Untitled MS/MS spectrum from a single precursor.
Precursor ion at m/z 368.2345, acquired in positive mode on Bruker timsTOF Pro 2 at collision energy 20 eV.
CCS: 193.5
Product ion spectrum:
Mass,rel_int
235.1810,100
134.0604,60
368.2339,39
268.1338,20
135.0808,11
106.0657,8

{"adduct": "[M+H]+", "neutral_mass": "367.2260", "precursor_ion": "C22H30N3O2+", "formula": "C22H29N3O2", "rdbe": "10", "smiles": "c1(CN2CCN(C(=O)c3cc[nH]c3C3CC3)C(C)C2)ccccc1OCC"}
